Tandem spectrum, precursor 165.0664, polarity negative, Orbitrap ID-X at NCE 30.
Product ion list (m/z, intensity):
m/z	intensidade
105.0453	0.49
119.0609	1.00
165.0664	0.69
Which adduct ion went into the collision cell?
[M-H]-
Neutral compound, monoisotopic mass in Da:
166.0742
What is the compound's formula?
C8H10N2O2
Top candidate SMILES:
O=C(O)Cn1ccc(C2CC2)n1
